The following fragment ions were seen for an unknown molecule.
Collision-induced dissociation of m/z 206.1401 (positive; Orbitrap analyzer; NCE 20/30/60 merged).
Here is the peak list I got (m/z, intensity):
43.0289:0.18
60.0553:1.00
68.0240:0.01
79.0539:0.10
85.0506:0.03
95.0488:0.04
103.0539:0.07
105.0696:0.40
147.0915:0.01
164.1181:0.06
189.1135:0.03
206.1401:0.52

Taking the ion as [M+H]+, the neutral mass is 206.1401 - 1.0073 = 205.1328 Da.
The 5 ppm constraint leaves C10H15N5 alone (+0.4 ppm, RDBE 6).
Fragment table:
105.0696 C8H9+, loss of C2H7N5
103.0539 C8H7+, loss of C2H9N5
79.0539 C6H7+, loss of C4H9N5
60.0553 CH6N3+, loss of C9H10N2
43.0289 CH3N2+, loss of C9H13N3
Bond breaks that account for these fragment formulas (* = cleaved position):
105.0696 *CCc1ccccc1
103.0539 *CCc1ccccc1
79.0539 *c1ccccc1
60.0553 *N=C(N)N
Assigned: Phenformin / C10H15N5 / NC(N)=NC(N)=NCCc1ccccc1
To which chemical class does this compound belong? Organonitrogen compounds / Guanidines
